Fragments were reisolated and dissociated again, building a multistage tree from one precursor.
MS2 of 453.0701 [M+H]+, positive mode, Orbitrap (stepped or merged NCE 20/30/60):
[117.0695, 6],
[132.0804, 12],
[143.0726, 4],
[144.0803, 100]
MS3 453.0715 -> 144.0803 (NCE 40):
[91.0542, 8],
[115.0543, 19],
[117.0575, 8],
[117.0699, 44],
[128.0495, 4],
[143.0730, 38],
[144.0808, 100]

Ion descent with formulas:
C20H22ClN2O4S2+ -(C10H12ClNO4S2)-> C10H10N+
FORMULA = C20H21ClN2O4S2
SMILES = O=S1(=O)CC(NCCc2c[nH]c3ccccc23)C(S(=O)(=O)c2ccc(Cl)cc2)C1
